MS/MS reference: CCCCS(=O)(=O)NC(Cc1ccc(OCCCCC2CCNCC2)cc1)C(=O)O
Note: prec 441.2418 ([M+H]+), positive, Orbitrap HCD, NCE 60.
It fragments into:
56.0492 230 C3H6N+
69.0694 167 C5H9+
82.0647 179 C5H8N+
84.0803 326 C5H10N+
98.0960 438 C6H12N+
112.1117 221 C7H14N+
121.0644 164 C8H9O+
126.1273 310 C8H16N+
135.0675 192 C8H9NO+
138.1274 206 C9H16N+
140.1430 999 C9H18N+
276.1961 645 C17H26NO2+
